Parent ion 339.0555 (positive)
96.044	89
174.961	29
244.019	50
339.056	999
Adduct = [M+H]+
Candidate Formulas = C10H15ClF4N2O2S (+1.0 ppm), C15H15ClN2O3S (-2.9 ppm), C12H18O7S2 (-3.5 ppm); 61 CHNOPSFCl formulas within 5 ppm
Formula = C15H15ClN2O3S
Fragments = 244.019 C10H11ClNO2S+; 96.044 C5H6NO+
Rdbe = 9
Smiles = c1cncc(OCC2CN(S(=O)(=O)c3ccccc3Cl)C2)c1
Instrument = Orbitrap ID-X
Collision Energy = NCE 20
